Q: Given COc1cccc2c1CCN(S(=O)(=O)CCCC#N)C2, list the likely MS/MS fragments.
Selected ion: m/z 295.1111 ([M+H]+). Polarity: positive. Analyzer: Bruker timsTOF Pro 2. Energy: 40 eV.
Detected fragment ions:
Mass,abundance
91.055,3
97.076,3
103.054,4
104.063,12
105.070,12
121.065,3
131.073,3
132.081,44
134.073,24
135.080,16
145.065,3
146.060,6
147.068,8
148.076,8
160.076,3
162.092,100
Ion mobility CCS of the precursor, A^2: 163.1
